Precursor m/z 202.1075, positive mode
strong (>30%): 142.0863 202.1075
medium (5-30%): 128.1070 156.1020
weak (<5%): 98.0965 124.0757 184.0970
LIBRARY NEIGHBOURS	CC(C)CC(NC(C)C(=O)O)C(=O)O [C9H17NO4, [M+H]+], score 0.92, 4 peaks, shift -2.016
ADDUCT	[M+H]+
NEUTRAL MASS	201.1001
CANDIDATE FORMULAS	C9H15NO4 (+0.6 ppm)
FORMULA	C9H15NO4
PRECURSOR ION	C9H16NO4+
FRAGMENTS	184.0970 C9H14NO3+, 156.1020 C8H14NO2+, 142.0863 C7H12NO2+, 128.1070 C7H14NO+
SMILES	COC1CCCCN(CC(=O)O)C1=O
INSTRUMENT	Orbitrap ID-X
COLLISION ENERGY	NCE 15%
